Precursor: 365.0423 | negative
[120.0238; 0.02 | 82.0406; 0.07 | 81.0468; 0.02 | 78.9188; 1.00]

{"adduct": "[M-H]-", "formula": "C15H16BrFN4O", "rdbe": "9", "smiles": "Cc1n[nH]nc1C(=O)NC(CC1CC1)c1cc(F)cc(Br)c1", "instrument": "Bruker timsTOF Pro 2", "collision_energy": "60 eV", "ccs": "184.4"}
